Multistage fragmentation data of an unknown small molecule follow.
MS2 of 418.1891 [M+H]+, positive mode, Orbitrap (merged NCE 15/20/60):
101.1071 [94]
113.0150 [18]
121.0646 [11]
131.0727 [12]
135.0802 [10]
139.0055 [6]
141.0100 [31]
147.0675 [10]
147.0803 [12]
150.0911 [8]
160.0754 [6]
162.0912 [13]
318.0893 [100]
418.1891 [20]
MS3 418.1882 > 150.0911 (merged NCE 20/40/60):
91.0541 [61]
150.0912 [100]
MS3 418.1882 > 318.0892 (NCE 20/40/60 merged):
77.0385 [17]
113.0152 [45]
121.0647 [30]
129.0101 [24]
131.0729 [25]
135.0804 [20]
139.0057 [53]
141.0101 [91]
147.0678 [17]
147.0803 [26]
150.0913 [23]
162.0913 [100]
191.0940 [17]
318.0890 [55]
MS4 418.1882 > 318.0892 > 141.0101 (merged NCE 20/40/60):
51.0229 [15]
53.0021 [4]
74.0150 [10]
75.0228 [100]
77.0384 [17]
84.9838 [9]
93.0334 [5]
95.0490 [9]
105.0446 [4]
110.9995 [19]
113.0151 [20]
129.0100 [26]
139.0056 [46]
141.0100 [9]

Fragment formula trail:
C22H29ClN3O3+ -(C13H17ClN2O2)-> C9H12NO+
C22H29ClN3O3+ -(C5H12N2)-> C17H17ClNO3+ -(C10H11NO2)-> C7H6ClO+
Formula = C22H28ClN3O3
Smiles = COc1ccc(C(CNC(=O)COc2ccc(Cl)cc2)N2CCN(C)CC2)cc1
